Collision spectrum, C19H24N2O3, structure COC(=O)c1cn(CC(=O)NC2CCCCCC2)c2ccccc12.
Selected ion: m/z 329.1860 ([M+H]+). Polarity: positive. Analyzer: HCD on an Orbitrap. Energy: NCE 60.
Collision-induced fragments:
m/z:55.0539; rel_int:1.00 / m/z:144.0440; rel_int:0.96 / m/z:188.0705; rel_int:0.67 / m/z:121.0280; rel_int:0.42 / m/z:173.0708; rel_int:0.35 / m/z:158.0597; rel_int:0.23 /
m/z:201.0658; rel_int:0.16 / m/z:107.0487; rel_int:0.14
